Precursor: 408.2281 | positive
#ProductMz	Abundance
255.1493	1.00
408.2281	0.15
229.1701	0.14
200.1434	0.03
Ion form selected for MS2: [M+H]+. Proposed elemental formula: C24H29N3O3. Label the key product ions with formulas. 255.1493 C16H19N2O+, 229.1701 C15H21N2+. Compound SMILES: c1cc2c3c(cn(CC(C)C)c3c1)CCN(C(=O)Nc1cc(OC)ccc1OC)C2. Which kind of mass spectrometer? Orbitrap ID-X. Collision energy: NCE 20.
